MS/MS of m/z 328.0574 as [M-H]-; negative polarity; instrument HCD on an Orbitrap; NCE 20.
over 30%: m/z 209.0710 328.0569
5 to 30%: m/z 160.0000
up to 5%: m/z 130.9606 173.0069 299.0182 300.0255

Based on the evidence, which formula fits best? C16H15N3OS2
Connectivity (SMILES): CCSc1nnc(NC(=O)Cc2cccc3ccccc23)s1
